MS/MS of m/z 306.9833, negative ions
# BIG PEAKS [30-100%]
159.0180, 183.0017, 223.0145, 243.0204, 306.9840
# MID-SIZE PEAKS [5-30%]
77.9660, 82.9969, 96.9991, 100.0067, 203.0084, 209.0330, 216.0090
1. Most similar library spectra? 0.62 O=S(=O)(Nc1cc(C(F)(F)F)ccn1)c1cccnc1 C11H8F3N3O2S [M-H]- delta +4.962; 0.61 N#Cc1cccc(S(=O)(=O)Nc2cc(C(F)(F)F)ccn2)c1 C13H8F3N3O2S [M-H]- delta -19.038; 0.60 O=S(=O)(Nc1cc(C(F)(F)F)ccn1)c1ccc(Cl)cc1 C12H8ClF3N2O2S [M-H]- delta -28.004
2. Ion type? [M-H]-
3. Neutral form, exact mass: 307.9901
4. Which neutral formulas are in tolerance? C18H3F3S (-0.6 ppm), C10H7F3N2O2S2 (+1.5 ppm), C9H9ClF4O3S (+2.8 ppm), C11H10ClFO5S (-5.1 ppm); 77 CHNOPSFCl formulas within 10 ppm
5. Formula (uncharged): C10H7F3N2O2S2
6. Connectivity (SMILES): O=S(=O)(Nc1cc(C(F)(F)F)ccn1)c1cccs1
7. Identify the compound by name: N-[4-(trifluoromethyl)pyridin-2-yl]thiophene-2-sulfonamide
8. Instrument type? Bruker timsTOF Pro 2
9. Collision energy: 40 eV
10. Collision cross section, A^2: 156.5
